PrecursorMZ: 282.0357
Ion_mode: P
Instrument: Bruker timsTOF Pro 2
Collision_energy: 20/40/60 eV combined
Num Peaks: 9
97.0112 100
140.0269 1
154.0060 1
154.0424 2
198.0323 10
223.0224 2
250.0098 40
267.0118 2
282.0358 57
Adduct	[M+H]+
Formula	C13H12ClNO2S
Groups	ester, methoxy, aniline nitrogen, benzene ring, thiophene, aryl chloride
Smiles	COC(=O)c1ccc(NCc2ccsc2)cc1Cl
